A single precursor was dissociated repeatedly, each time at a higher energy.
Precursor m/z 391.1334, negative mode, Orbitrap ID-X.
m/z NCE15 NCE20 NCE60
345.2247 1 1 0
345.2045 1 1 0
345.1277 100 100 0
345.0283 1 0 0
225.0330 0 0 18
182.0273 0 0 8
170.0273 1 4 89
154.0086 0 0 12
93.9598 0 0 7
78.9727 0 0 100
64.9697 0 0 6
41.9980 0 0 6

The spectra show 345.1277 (C18H21N2O3S-) as the strongest signal at low energy, with 78.9727 (HNO2S-) taking its place at high energy.
- Selected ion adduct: [M+HCOO]-
- What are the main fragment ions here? 345.1277 C18H21N2O3S-; 225.0330 C9H9N2O3S-; 170.0273 C7H8NO2S-; 154.0086 C7H6O2S-; 78.9727 HNO2S-
- Molecular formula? C18H22N2O3S
- Translate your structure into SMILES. CCC(C(=O)NCCc1ccc(S(N)(=O)=O)cc1)c1ccccc1
